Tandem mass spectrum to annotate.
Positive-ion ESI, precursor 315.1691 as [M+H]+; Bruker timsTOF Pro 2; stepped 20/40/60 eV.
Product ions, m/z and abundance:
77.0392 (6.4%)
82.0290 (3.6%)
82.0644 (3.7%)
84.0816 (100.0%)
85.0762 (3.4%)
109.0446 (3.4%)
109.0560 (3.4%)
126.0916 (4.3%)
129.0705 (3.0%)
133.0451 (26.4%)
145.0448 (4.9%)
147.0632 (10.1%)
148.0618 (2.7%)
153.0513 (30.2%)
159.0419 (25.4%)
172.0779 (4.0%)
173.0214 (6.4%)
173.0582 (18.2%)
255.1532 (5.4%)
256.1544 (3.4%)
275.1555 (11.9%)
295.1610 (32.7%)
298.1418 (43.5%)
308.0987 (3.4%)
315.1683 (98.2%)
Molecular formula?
C16H21F3N2O
Write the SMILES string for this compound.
CC(CC(=O)N1CCCC(N)C1)c1ccccc1C(F)(F)F
